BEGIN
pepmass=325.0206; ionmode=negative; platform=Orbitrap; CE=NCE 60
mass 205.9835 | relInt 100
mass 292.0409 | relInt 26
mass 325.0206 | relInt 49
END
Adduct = [M-H]-
Neutral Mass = 326.0281
Precursor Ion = C17H10ClN2OS-
Formula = C17H11ClN2OS
Rdbe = 13
Smiles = O=c1nc(Cc2csc3ccc(Cl)cc23)[nH]c2ccccc12
